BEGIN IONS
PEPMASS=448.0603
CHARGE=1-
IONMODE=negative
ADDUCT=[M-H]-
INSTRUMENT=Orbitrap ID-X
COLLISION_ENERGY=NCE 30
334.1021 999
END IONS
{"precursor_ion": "C20H16F2N3O3S2-", "fragments": "334.1021 C19H16N3OS-", "formula": "C20H17F2N3O3S2", "smiles": "Cc1ccc(-n2nc3c(c2NC(=O)c2ccccc2S(=O)(=O)C(F)F)CSC3)cc1"}
